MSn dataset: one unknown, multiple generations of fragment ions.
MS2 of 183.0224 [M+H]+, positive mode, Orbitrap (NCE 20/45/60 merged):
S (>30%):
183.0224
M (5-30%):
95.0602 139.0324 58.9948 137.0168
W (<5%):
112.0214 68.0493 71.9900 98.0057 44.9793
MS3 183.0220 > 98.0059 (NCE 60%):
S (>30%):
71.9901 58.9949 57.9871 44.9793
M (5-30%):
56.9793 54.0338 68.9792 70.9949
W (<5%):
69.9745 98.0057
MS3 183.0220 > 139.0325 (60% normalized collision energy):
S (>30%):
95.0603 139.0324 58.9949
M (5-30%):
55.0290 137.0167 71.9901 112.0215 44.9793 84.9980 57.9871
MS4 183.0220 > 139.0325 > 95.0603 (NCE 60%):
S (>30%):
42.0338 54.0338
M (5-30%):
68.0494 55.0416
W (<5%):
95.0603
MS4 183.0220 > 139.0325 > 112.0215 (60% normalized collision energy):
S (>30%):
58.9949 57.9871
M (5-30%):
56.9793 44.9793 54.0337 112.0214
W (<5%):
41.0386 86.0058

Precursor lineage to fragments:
C7H7N2O2S+ -(CO2)-> C6H7N2S+ -(CS)-> C5H7N2+
C7H7N2O2S+ -(CO2)-> C6H7N2S+ -(CHN)-> C5H6NS+
Formula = C7H6N2O2S
Smiles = Cc1nc2sccn2c1C(=O)O
